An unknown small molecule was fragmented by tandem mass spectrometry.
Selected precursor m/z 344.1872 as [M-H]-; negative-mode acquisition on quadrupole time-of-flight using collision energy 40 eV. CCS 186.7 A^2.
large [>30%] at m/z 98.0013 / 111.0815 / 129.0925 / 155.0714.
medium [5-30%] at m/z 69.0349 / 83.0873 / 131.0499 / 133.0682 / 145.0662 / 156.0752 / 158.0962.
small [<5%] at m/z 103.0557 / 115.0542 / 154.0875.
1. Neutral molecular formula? C20H27NO4
2. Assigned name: 3-({2,3-dihydrospiro[indene-1,2'-morpholin]-4'-yl}carbonyl)-5-methylhexanoic acid
3. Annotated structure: CC(C)CC(CC(=O)O)C(=O)N1CCOC2(CCc3ccccc32)C1
